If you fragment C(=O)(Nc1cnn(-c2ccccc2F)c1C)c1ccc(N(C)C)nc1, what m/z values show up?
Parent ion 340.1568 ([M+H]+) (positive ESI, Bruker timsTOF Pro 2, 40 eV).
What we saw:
94.066/8; 121.077/6; 122.084/8; 123.092/3; 135.056/14; 149.072/100; 340.157/4
